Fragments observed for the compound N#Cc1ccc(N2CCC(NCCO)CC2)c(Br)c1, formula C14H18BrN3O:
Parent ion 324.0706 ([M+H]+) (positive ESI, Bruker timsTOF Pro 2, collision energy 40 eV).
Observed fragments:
143.0603=10 C9H7N2+
155.0613=19 C10H7N2+
169.0766=9 C11H9N2+
206.9559=77 C8H4BrN2+
208.9712=67 C8H6BrN2+
220.9709=9 C9H6BrN2+
234.9868=27 C10H8BrN2+
263.0189=100 C12H12BrN2+
Collision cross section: 168.2
